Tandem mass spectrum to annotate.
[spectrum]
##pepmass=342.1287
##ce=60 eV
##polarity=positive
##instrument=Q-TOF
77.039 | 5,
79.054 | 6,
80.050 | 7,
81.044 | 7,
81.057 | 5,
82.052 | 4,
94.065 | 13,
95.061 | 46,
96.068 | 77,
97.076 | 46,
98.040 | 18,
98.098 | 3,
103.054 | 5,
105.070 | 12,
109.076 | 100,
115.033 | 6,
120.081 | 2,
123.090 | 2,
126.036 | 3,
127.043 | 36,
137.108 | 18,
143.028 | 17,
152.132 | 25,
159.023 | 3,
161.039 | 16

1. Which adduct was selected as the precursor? [M+H]+
2. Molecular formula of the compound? C15H20FN3O3S
3. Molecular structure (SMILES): Cc1nn(CC(C)C)c(C)c1S(=O)(=O)Nc1c(O)cccc1F
